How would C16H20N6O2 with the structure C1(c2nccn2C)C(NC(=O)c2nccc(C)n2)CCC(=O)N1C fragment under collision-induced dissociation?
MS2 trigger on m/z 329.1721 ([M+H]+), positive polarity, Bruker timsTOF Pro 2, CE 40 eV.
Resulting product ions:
229.109 (100), 204.078 (98), 176.083 (53), 187.099 (41), 93.046 (32), 192.114 (32), 161.072 (24), 252.125 (18)
